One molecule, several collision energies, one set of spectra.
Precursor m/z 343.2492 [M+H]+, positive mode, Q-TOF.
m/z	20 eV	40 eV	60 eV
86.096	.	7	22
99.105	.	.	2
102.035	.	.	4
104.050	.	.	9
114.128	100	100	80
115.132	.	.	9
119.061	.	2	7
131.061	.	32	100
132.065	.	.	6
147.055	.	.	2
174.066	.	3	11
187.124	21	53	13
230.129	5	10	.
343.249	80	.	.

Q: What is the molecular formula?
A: C20H30N4O
Q: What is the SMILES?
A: CCC(c1nc(-c2ccc(N3CCCCC3)cc2)no1)N(CC)CC
Q: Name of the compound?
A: diethyl(1-{3-[4-(piperidin-1-yl)phenyl]-1,2,4-oxadiazol-5-yl}propyl)amine
